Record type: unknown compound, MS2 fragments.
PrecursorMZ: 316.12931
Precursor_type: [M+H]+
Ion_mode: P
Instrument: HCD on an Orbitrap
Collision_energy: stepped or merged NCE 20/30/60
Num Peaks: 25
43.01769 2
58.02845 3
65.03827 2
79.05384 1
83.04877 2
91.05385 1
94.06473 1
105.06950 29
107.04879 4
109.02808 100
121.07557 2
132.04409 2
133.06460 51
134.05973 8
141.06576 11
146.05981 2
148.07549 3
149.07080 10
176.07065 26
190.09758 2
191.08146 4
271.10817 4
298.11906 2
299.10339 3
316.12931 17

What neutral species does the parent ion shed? CH3NO (formamide (or NH3 + CO)) to 271.10817
Write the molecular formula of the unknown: C16H17N3O4
Structure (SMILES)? CC(=NNC(=O)c1ccoc1C)c1ccccc1OCC(N)=O
